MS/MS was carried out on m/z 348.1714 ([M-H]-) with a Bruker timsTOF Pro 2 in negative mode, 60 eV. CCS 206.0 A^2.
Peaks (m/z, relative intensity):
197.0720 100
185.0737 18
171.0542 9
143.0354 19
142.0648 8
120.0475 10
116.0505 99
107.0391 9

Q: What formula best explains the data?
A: C21H23N3O2
Q: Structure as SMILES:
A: CCOc1ccccc1N1CCN(C(=O)c2c[nH]c3ccccc23)CC1
